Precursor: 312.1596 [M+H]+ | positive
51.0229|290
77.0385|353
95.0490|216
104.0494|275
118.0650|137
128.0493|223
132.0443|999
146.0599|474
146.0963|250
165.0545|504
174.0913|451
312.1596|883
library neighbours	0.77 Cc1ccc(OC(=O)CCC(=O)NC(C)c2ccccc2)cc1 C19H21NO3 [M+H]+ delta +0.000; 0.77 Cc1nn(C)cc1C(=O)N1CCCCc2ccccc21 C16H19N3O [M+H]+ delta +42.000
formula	C19H21NO3
diagnostic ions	77.0385 = phenyl
smiles	COc1ccc(C(=O)N2CCCCc3ccccc32)cc1OC
instrument	Orbitrap ID-X, MSn scans merged into one pseudo-MS2
collision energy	NCE 20/30/40/60 merged
